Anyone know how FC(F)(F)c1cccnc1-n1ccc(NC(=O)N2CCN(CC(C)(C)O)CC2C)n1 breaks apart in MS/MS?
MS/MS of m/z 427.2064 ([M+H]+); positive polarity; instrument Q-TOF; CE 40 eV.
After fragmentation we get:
above 30% of base peak: 155.1554 [C9H19N2+] / 173.1660 [C9H21N2O+] / 235.0433 / 255.0496 [C10H6F3N4O+]
below 5%: 112.1130 [C7H14N+] / 140.1318 [C8H16N2+]
